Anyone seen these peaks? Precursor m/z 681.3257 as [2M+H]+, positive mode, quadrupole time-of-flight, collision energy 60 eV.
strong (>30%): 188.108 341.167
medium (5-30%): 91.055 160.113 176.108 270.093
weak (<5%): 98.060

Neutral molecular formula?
C20H21FN2O2
Any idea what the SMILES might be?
O=C(Cc1ccccc1F)NCc1ccc(C(=O)N2CCCC2)cc1
Any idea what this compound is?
2-(2-fluorophenyl)-N-{[4-(pyrrolidine-1-carbonyl)phenyl]methyl}acetamide
